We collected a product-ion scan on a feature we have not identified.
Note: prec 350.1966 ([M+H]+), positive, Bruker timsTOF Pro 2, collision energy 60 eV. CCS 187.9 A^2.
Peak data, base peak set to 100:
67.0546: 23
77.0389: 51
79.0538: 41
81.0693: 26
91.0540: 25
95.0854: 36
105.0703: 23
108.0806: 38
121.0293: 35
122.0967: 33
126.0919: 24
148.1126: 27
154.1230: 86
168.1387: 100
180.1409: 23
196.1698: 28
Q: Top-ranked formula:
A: C19H27NO5
Q: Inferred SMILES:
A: CC1CC2(CCOCC2)CN1CC(O)COc1ccc(C(=O)O)cc1
